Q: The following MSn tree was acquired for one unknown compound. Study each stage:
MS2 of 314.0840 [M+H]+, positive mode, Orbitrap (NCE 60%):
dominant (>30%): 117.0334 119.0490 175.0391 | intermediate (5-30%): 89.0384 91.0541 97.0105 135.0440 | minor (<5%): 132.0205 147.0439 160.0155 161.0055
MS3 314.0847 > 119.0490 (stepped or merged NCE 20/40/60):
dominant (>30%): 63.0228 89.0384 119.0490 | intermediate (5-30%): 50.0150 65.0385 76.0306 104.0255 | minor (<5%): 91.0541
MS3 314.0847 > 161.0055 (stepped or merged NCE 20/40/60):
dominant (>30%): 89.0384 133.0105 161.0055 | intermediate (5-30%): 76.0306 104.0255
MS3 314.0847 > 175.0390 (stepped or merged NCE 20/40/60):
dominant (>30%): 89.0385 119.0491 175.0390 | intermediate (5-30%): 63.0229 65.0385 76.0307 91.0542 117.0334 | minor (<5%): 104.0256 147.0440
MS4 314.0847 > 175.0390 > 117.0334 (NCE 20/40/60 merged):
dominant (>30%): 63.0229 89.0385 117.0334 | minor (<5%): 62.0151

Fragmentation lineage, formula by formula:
C17H16NO3S+ -(C9H9NO2S)-> C8H7O+
C17H16NO3S+ -(C7H9NS)-> C10H7O3+ -(C2H2O2)-> C8H5O+
Give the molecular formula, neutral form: C17H15NO3S. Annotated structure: COc1cccc2cc(C(=O)Nc3ccccc3SC)oc12.
